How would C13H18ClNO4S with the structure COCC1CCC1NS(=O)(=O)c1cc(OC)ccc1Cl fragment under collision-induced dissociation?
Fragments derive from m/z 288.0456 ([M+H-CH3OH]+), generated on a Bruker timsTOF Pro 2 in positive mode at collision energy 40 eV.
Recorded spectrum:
moz = { 75.0228, 77.0386, 78.0463, 97.9921, 111.0001, 113.0153, 125.9871, 141.0105 };
int = { 4, 77, 9, 7, 50, 12, 100, 48 };
Collision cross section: 158.3
